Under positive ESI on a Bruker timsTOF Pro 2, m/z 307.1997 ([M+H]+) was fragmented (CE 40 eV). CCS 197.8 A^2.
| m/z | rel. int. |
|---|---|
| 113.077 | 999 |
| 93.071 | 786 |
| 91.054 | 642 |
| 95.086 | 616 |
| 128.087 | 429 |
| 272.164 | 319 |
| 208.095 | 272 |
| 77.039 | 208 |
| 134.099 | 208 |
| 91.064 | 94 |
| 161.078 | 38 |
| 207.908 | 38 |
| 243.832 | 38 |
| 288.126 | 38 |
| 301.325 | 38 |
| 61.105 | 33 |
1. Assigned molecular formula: C15H25F3N2O
2. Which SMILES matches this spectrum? CCC(CC)(CNC(=O)C1CC2CC(N)C2C1)C(F)(F)F
